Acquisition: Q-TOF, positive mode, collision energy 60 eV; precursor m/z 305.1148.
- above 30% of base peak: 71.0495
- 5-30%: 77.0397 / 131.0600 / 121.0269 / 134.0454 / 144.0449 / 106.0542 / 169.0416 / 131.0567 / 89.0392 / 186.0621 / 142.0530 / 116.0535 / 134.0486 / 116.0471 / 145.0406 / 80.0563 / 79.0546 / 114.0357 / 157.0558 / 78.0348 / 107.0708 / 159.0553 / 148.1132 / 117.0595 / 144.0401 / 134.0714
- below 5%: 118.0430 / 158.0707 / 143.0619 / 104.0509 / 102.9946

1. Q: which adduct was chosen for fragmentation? [M+H]+
2. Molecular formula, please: C15H16N2O5
3. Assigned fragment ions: 131.0600 C8H7N2+, 77.0397 C6H5+, 71.0495 C4H7O+
4. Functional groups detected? ester, methoxy, benzene ring
5. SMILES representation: COC(=O)COc1ccc(-c2noc(C3CCCO3)n2)cc1
